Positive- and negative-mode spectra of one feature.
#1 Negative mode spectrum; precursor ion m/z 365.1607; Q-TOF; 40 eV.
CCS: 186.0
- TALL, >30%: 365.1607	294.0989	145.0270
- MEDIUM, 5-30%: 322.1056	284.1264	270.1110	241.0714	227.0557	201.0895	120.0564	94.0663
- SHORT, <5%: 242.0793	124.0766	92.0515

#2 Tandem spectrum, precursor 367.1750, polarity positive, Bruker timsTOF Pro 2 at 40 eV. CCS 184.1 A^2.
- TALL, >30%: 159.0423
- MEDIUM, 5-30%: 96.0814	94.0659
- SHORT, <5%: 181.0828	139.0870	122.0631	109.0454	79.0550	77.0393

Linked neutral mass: 366.1680 from 365.1607 as [M-H]-; 366.1677 from 367.1750 as [M+H]+
Which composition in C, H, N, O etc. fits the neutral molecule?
C18H21F3N4O
Main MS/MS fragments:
from the [M-H]- precursor, 322.1056 C15H13F3N4O-; 270.1110 C14H15F3NO-; 201.0895 C11H12F3-; 145.0270 C7H4F3-; 120.0564 C6H6N3-
Deduced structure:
CCCC(NC(=O)C1CCc2[nH]nnc2C1)c1cccc(C(F)(F)F)c1
